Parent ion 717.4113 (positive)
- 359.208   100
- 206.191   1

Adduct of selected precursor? [2M+H]+. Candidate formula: C19H26N4O3. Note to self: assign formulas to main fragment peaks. 359.208 C19H27N4O3+. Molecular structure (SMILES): Nc1c(C(=O)N2CCC3(CC2)C2CC4CC(C2)CC3C4)[nH]c(=O)[nH]c1=O. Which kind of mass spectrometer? Bruker timsTOF Pro 2. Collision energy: 40 eV. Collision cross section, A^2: 287.7.
